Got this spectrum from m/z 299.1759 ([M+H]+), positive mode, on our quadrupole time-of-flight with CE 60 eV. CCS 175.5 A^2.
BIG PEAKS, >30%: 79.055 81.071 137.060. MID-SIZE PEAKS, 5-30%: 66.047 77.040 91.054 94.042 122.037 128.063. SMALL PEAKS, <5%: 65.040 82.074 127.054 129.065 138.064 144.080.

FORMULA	C18H22N2O2
SMILES	C1(c2ccccc2)CN(C(=O)c2cc(C)c(CC)o2)CC1N
